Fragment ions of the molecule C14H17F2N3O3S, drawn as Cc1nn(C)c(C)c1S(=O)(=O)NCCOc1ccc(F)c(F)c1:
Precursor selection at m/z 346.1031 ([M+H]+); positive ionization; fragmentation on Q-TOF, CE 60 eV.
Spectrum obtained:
mass/charge	171.023	188.049	109.077	142.021	110.085	143.028	95.061	98.007	82.066	153.013	107.061	125.017	125.072	94.067	114.028	173.038	189.058	83.991	101.021	80.050
I	1000	728	606	587	586	271	174	151	149	124	123	120	105	98	69	65	61	56	46	45
